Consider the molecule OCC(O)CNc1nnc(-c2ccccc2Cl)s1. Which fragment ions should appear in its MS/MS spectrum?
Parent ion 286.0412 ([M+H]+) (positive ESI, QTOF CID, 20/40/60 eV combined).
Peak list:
102.0346 / 13, 111.0002 / 7, 137.0035 / 90, 153.0225 / 5, 194.9779 / 25, 212.0048 / 8, 224.0044 / 17, 238.0204 / 18, 250.0196 / 5, 268.0301 / 24, 286.0408 / 100
